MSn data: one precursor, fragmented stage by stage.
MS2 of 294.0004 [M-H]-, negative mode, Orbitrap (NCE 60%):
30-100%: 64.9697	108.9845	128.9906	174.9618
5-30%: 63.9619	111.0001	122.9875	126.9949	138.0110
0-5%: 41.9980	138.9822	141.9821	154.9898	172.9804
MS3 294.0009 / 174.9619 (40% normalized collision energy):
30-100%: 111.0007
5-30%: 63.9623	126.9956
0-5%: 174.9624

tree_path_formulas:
C10H10ClFNO4S-, minus C4H6FNO2 gives C6H4ClO2S-
1. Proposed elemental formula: C10H11ClFNO4S
2. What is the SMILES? CN(CCC(=O)O)S(=O)(=O)c1ccc(Cl)cc1F
